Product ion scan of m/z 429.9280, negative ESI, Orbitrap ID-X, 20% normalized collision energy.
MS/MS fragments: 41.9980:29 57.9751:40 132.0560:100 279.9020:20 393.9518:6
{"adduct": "[M-H]-", "formula": "C14H11ClIN3OS", "smiles": "Cc1ccnc(NC(=S)NC(=O)c2cc(I)ccc2Cl)c1", "name": "N-(2-chloro-5-iodobenzoyl)-N'-(4-methyl-2-pyridinyl)thiourea"}
